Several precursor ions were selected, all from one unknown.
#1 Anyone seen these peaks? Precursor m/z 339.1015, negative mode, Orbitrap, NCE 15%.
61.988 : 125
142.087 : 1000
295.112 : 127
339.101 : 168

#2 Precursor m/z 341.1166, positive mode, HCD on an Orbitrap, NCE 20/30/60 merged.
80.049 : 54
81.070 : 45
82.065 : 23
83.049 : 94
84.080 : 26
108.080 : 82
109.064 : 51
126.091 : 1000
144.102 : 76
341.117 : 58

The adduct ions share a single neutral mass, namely 340.1088 from 339.1015 as [M-H]-; 340.1093 from 341.1166 as [M+H]+.
- Provide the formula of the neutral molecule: C15H20N2O5S
- Exercise: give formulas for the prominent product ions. from the [M-H]- precursor, 295.112 C14H19N2O3S-; 142.087 C7H12NO2-
- SMILES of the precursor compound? CS(=O)(=O)c1ccc(NC(=O)N2CCCC(CC(=O)O)C2)cc1
